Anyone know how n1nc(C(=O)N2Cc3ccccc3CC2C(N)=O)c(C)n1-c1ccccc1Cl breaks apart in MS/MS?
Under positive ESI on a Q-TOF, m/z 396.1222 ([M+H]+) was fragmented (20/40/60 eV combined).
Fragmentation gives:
[130.0651, 8] <C9H8N+>,[131.0733, 5] <C9H9N+>,[152.0273, 66],[164.0268, 19],[192.0216, 16],[194.0375, 20],[220.0294, 6] <C10H7ClN3O+>,[288.1252, 7],[295.1005, 13],[323.0914, 9],[351.1007, 100] <C19H16ClN4O+>,[379.0961, 39] <C20H16ClN4O2+>.
Ion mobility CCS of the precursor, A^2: 274.0
